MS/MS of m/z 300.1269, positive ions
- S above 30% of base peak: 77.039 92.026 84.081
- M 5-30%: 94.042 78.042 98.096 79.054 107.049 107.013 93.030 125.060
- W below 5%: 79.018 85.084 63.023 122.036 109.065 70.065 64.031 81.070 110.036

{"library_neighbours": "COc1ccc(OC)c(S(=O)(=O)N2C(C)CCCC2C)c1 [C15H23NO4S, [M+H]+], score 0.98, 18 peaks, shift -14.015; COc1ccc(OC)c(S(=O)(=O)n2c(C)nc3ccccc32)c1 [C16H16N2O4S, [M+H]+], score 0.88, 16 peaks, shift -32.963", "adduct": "[M+H]+", "candidate_formulas": "C12H15F2N5O2 (+0.8 ppm), C13H19FN3O2P (-0.9 ppm), C14H21NO4S (+1.7 ppm), C11H23Cl2N3O2 (+9.7 ppm); 29 CHNOPSFCl formulas within 10 ppm", "formula": "C14H21NO4S", "precursor_ion": "C14H22NO4S+", "fragments": "98.096 C6H12N+; 94.042 C6H6O+; 92.026 C6H4O+; 84.081 C5H10N+; 77.039 C6H5+", "diagnostic_ions": "84.081 = tetrahydropyridinium (piperidine type); 77.039 = phenyl", "groups": "methoxy; sulfonamide; benzene ring; piperidine", "smiles": "COc1ccc(OC)c(S(=O)(=O)N2CCCCC2C)c1", "instrument": "Bruker timsTOF Pro 2", "collision_energy": "60 eV", "ccs": "160.8"}
